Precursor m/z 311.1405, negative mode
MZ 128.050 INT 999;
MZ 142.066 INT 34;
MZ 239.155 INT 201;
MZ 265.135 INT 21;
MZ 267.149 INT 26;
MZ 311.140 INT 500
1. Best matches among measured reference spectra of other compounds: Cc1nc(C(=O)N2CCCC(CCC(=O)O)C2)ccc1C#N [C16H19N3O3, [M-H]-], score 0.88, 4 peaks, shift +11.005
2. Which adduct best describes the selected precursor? [M-H]-
3. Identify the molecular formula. C18H20N2O3
4. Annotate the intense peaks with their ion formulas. 239.155 C16H19N2-, 128.050 C9H6N-
5. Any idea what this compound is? 2-[N-cyclohexyl-1-(quinolin-8-yl)formamido]acetic acid
6. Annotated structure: C1CCC(N(CC(=O)O)C(=O)c2cccc3cccnc23)CC1
7. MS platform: Bruker timsTOF Pro 2
8. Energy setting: 20 eV
9. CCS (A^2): 202.7
